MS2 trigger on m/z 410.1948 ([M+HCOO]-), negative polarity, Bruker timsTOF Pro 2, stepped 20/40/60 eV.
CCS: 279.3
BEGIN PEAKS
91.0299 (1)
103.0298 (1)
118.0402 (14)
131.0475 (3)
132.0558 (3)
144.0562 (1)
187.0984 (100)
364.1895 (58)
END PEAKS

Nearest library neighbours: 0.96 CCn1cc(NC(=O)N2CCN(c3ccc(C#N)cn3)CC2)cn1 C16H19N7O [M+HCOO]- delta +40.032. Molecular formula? C19H23N7O. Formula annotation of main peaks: 364.1895 C19H22N7O-, 187.0984 C10H11N4-, 118.0402 C6H4N3-. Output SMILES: CC(C1CC1)n1cc(NC(=O)N2CCN(c3ccc(C#N)cn3)CC2)cn1.
